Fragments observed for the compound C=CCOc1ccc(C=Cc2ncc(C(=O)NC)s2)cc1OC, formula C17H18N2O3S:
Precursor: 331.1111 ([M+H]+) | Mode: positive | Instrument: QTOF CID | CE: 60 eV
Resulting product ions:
strong (>30%): 232.043 [C12H10NO2S+] 230.027 [C12H8NO2S+] 204.047 [C11H10NOS+] 202.033 [C11H8NOS+] 189.025 186.041 174.038
medium (5-30%): 203.030 176.053 175.034 173.030 170.061 162.038 158.061 145.053 131.050 [C9H7O+] 128.050 115.055 [C9H7+] 91.055 [C7H7+]
